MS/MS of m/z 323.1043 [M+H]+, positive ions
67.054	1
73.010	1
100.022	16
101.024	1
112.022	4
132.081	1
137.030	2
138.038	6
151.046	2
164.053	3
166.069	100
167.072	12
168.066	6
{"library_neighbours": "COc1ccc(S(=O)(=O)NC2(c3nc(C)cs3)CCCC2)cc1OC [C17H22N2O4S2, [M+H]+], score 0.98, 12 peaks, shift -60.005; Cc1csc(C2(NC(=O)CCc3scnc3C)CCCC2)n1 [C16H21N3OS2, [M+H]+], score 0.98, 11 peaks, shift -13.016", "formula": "C13H17F3N2O2S", "precursor_ion": "C13H18F3N2O2S+", "smiles": "Cc1csc(C2(NC(=O)COCC(F)(F)F)CCCC2)n1", "instrument": "Bruker timsTOF Pro 2", "collision_energy": "40 eV", "ccs": "165.7"}
